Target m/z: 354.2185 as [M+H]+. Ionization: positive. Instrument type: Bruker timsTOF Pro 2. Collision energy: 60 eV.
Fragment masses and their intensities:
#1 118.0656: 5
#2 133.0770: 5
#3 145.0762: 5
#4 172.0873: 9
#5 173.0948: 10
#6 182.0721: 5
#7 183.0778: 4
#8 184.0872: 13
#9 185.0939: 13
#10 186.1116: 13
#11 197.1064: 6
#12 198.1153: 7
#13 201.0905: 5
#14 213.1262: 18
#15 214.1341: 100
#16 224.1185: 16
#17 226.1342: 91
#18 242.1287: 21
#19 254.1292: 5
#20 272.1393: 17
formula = C21H27N3O2
smiles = O=C(COC1CCCCC1)Nc1cccc(-c2cn3c(n2)CCCC3)c1
